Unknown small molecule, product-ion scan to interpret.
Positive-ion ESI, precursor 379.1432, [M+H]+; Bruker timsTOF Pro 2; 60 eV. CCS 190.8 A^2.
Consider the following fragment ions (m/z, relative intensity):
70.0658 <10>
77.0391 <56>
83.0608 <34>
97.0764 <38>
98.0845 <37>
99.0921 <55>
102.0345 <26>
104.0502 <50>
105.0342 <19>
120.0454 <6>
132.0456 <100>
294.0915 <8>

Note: [M+H]+ assumed; M = 379.1432 - 1.0073 = 378.1359 Da.
Elemental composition C17H22N4O4S (-0.7 ppm, RDBE 9), picked from 124 formulas within 10 ppm.
Assigned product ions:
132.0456 C8H6NO+, loss of C9H17N3O3S
104.0502 C7H6N+, loss of C10H17N3O4S
99.0921 C5H11N2+, loss of C12H12N2O4S
98.0845 C5H10N2+, loss of C12H13N2O4S
97.0764 C5H9N2+, loss of C12H14N2O4S
83.0608 C4H7N2+, loss of C13H16N2O4S
77.0391 C6H5+, loss of C11H18N4O4S; phenyl
Assign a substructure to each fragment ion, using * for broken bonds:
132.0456 *Cc1noc2ccccc12
99.0921 *CN1CCN(*)CC1
98.0845 *CN1CCN(*)CC1
97.0764 *CN1CCN(*)CC1
All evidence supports C17H22N4O4S with the connectivity O=C(CN1CCN(S(=O)(=O)Cc2noc3ccccc23)CC1)NC1CC1.
